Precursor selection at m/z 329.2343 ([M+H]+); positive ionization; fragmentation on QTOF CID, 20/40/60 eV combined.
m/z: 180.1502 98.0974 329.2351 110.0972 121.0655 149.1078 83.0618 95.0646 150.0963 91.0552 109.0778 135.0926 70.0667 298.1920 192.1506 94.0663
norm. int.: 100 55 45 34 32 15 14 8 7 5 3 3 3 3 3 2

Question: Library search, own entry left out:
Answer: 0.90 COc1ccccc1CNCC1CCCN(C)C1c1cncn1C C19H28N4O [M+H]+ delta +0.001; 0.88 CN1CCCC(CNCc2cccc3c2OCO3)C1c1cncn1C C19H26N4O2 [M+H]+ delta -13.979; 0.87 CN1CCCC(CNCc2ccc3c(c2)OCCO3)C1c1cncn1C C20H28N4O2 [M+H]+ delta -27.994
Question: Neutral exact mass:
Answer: 328.2263
Question: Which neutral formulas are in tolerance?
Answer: C11H30ClFN8 (+1.3 ppm), C19H28N4O (+2.2 ppm), C17H33N2O2P (-2.9 ppm), C14H28F4N4 (+6.1 ppm), C12H25FN10 (+6.9 ppm); 13 CHNOPSFCl formulas within 10 ppm
Question: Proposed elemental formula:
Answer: C19H28N4O
Question: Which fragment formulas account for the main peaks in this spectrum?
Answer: 180.1502 C10H18N3+; 149.1078 C9H13N2+; 121.0655 C8H9O+; 110.0972 C7H12N+; 98.0974 C6H12N+
Question: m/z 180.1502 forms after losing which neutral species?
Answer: C9H11NO
Question: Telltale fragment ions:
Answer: 91.0552 = benzyl/tropylium
Question: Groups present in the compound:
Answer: methoxy; secondary amine; tertiary amine; benzene ring; piperidine; imidazole
Question: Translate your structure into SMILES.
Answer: c1(OC)cccc(CNCC2CCCN(C)C2c2cncn2C)c1
